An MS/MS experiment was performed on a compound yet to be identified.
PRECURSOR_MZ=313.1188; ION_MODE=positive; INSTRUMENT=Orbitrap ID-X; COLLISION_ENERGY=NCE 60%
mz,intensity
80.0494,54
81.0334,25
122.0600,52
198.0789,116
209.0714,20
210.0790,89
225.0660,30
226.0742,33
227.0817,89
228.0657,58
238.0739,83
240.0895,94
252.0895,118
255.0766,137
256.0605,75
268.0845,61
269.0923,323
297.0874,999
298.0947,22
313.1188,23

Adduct [M+H]+ -> M = 313.1188 - 1.0073 = 312.1115 Da
We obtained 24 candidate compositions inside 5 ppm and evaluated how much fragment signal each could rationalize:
C9H18ClFN6O3 +0.7 ppm, 83%
C8H18FN6O4P +1.3 ppm, 90%
C17H16N2O4 +1.7 ppm, 100%
C15H18F2N2OS +2.3 ppm, 78%
The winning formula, C17H16N2O4, shows a +1.7 ppm deviation and RDBE 11.
Peak-by-peak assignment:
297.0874 C16H13N2O4+, loss of CH4
269.0923 C15H13N2O3+, loss of C2H4O
255.0766 C14H11N2O3+, loss of C3H6O
252.0895 C15H12N2O2+, loss of C2H5O2
240.0895 C14H12N2O2+, loss of C3H5O2
227.0817 C13H11N2O2+, loss of C4H6O2
210.0790 C13H10N2O+, loss of C4H7O3
Correct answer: COc1ccc(-c2nc3ccc(NC(C)=O)cc3o2)cc1OC with formula C17H16N2O4
